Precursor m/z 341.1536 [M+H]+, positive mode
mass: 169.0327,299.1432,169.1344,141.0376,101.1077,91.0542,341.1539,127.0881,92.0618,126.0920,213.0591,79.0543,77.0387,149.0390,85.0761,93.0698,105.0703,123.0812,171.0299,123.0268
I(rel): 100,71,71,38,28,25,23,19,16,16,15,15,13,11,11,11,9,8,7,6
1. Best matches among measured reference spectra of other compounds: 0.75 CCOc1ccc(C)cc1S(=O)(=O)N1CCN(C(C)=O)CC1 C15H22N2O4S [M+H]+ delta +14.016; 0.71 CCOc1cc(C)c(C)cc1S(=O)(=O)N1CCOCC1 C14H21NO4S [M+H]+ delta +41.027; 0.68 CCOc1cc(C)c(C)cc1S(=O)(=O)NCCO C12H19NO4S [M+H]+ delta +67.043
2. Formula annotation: C16H24N2O4S
3. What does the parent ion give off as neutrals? C2H2O (ketene) to 299.1432
4. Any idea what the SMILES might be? CCOc1cc(C)c(C)cc1S(=O)(=O)N1CCN(C(C)=O)CC1
5. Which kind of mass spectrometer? Bruker timsTOF Pro 2
6. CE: stepped 20/40/60 eV
7. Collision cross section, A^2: 179.8
